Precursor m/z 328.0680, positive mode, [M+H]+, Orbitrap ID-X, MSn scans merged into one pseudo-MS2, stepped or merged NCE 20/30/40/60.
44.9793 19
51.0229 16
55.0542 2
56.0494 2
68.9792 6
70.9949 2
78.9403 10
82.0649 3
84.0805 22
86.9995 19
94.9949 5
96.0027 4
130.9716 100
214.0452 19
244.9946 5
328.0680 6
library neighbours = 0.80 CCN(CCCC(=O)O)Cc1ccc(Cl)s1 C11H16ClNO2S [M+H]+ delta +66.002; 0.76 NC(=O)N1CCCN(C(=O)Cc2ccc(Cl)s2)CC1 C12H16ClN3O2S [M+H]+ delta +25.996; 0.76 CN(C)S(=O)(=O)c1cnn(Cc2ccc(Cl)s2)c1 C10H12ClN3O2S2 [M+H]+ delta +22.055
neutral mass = 327.0608
formula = C14H15ClFN3OS
fragments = 214.0452 C10H13ClNS+; 130.9716 C5H4ClS+; 84.0805 C5H10N+
smiles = Fc1cnc(OC2CCN(Cc3ccc(Cl)s3)CC2)nc1
name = 2-({1-[(5-chlorothiophen-2-yl)methyl]piperidin-4-yl}oxy)-5-fluoropyrimidine
